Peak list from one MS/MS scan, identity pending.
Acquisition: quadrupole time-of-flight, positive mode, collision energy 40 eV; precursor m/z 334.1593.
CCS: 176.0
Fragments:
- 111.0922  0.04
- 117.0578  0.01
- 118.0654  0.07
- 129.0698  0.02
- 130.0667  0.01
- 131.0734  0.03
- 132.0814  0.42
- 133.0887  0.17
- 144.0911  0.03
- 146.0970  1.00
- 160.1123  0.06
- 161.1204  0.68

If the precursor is [M+H]+, then M = 334.1593 - 1.0073 = 333.1520 Da.
Of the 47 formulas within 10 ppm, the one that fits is C17H23N3O2S (+2.8 ppm, RDBE 8).
Fragment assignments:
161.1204 C11H15N+, loss of C6H9N2O2S
160.1123 C11H14N+, loss of C6H10N2O2S
146.0970 C10H12N+, loss of C7H12N2O2S
133.0887 C9H11N+, loss of C8H13N2O2S
132.0814 C9H10N+, loss of C8H14N2O2S
118.0654 C8H8N+, loss of C9H16N2O2S
111.0922 C6H11N2+, loss of C11H13NO2S
Matched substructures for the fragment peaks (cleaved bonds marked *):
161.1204 *N1CCCC(C)c2ccccc21
160.1123 *N1CCCC(C)c2ccccc21
146.0970 *C1CCCN(*)c2ccccc21
111.0922 *c1cn(CC)c(C)n1
We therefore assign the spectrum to CCn1cc(S(=O)(=O)N2CCCC(C)c3ccccc32)nc1C, a compound of formula C17H23N3O2S.
